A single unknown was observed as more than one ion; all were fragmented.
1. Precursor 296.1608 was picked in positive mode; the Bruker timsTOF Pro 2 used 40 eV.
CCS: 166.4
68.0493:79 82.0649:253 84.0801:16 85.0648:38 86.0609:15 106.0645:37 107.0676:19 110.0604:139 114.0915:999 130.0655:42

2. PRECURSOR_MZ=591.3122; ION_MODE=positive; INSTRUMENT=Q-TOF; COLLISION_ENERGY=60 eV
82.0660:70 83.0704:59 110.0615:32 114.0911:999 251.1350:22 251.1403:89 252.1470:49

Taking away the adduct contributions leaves 295.1535 from 296.1608 as [M+H]+, 295.1525 from 591.3122 as [2M+H]+.
1. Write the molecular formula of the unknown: C14H21N3O4
2. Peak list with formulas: from the [M+H]+ precursor, 114.0915 C6H12NO+, 110.0604 C6H8NO+, 85.0648 C5H9O+, 82.0649 C5H8N+, 68.0493 C4H6N+
3. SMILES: COCC1(C(N)=O)CCCN1C(=O)Cc1c(C)noc1C
4. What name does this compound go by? 1-[2-(3,5-dimethyl-1,2-oxazol-4-yl)acetyl]-2-(methoxymethyl)pyrrolidine-2-carboxamide
